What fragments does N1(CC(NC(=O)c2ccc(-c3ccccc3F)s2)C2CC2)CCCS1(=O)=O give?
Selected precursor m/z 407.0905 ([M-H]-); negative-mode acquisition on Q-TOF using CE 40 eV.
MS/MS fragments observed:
strong (>30%): 177.0175
medium (5-30%): 91.9814 [CH2NO2S-] 120.0124 [C3H6NO2S-] 125.0719 [C6H9N2O-] 157.0116 [C10H5S-]
